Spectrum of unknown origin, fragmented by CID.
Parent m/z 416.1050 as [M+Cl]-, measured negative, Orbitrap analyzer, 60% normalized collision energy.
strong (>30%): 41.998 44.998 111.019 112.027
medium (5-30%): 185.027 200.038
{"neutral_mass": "381.1358", "fragments": "200.038 C8H10NO3S-, 111.019 C4H3N2O2-, 41.998 CNO-", "formula": "C17H23N3O5S", "groups": "imide, methoxy, sulfonamide, urea, benzene ring, piperidine", "smiles": "COCc1ccccc1S(=O)(=O)N1CCC(C2(C)NC(=O)NC2=O)CC1"}
